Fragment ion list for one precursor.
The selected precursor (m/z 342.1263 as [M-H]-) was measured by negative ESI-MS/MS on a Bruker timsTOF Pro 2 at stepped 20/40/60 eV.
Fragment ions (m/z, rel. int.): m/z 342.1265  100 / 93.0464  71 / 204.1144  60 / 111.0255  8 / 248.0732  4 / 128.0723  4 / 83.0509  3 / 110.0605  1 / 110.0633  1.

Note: [M-H]- assumed; M = 342.1263 + 1.0073 = 343.1336 Da.
Accurate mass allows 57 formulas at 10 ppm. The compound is C18H18FN3O3 (+1.0 ppm, 11 rings plus double bonds).
Assign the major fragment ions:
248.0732 C13H11FNO3-, loss of C5H6N2
204.1144 C11H14N3O-, loss of C7H3FO2
111.0255 C6H4FO-, loss of C12H13N3O2
We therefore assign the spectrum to O=C(Nc1ccccn1)C1CCCN(C(=O)c2ccc(O)c(F)c2)C1, a compound of formula C18H18FN3O3.
